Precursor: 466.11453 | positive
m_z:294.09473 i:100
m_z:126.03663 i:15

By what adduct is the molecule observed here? [M+H]+. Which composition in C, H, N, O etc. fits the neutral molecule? C25H23NO4S2. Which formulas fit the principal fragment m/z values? 294.09473 C18H16NOS+, 126.03663 C6H8NS+. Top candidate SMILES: COc1ccc(S(=O)(=O)C(CNC(=O)Cc2cccc3ccccc23)c2cccs2)cc1. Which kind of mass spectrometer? Orbitrap ID-X. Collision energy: 15% (normalized).
